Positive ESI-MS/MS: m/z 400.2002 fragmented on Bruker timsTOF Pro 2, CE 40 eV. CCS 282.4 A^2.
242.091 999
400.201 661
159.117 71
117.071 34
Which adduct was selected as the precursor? [M+Na]+. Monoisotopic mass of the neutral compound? 377.2103. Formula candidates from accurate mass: C20H28FN3O3 (-1.3 ppm), C23H27N3O2 (+1.7 ppm), C17H32ClN3O4 (+7.5 ppm); 44 CHNOPSFCl formulas within 10 ppm. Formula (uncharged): C23H27N3O2. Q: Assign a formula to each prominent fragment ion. 242.091 C11H13N3NaO2+, 159.117 C12H15+, 117.071 C9H9+. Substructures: amide; benzene ring; pyridine; pyrrolidine. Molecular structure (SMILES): CC(C)c1ccc2c(c1)C(NC(=O)c1cccc(C(=O)N3CCCC3)n1)CC2. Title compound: N-[6-(propan-2-yl)-2,3-dihydro-1H-inden-1-yl]-6-(pyrrolidine-1-carbonyl)pyridine-2-carboxamide.
